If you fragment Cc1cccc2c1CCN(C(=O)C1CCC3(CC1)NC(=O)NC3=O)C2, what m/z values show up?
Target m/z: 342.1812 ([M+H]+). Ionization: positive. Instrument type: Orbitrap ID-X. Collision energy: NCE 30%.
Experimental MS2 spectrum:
strong (>30%): 148.1116 [C10H14N+]
medium (5-30%): 124.0753 [C7H10NO+] 142.0858 [C7H12NO2+] 167.0811 [C8H11N2O2+] 195.0760 [C9H11N2O3+]
weak (<5%): 119.0851 [C9H11+] 146.0961 [C10H12N+]
